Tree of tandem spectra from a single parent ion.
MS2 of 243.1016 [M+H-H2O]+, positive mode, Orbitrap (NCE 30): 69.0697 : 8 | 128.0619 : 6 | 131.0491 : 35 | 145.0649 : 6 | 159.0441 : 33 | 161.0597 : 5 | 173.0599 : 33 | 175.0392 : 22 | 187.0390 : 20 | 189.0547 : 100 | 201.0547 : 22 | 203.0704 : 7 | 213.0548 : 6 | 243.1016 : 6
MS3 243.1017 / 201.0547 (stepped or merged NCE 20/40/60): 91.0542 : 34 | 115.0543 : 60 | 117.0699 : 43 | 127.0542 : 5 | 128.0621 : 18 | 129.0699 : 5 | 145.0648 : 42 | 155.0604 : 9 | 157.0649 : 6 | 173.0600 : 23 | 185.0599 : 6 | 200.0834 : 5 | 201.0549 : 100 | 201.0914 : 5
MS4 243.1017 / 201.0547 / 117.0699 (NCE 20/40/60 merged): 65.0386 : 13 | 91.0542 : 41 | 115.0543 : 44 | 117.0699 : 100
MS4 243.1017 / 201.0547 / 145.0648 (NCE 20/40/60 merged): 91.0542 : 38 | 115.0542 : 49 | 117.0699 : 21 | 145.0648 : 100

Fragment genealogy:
C15H15O3+, minus C3H6 gives C12H9O3+, minus C3O3 gives C9H9+
C15H15O3+, minus C3H6 gives C12H9O3+, minus C2O2 gives C10H9O+
1. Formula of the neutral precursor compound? C15H16O4
2. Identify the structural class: Coumarins and derivatives
3. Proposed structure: C(=C)(C)C(O)Cc1c(OC)ccc2ccc(=O)oc12
4. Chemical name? Auraptenol
